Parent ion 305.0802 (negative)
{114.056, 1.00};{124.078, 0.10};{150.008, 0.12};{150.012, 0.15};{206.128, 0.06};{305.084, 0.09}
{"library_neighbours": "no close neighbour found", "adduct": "[M-H]-", "formula": "C14H15ClN4O2", "fragments": "114.056 C5H8NO2-", "groups": "carboxylic acid, tertiary amine, benzene ring, pyrrolidine, aryl chloride", "smiles": "O=C(O)C1CCCN1Cc1cn(-c2ccc(Cl)cc2)nn1", "instrument": "Bruker timsTOF Pro 2", "collision_energy": "stepped 20/40/60 eV", "ccs": "180.0"}
